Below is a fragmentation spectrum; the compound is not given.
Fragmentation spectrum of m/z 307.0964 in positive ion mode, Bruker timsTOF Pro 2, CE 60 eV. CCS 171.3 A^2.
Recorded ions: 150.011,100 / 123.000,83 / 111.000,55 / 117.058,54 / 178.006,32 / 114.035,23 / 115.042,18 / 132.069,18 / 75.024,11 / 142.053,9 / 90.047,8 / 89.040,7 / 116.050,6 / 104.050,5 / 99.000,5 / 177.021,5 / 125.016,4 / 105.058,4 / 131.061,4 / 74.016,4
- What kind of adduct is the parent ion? [M+H]+
- Neutral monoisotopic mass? 306.0884
- Anyone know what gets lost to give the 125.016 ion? C7H10N4O2
- Substructure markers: 125.016 = chlorobenzyl
- Predicted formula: C14H15ClN4O2
- IHD? 9
- Deduced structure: CC1(NC(=O)c2cn(-c3ccccc3Cl)nn2)CCOC1
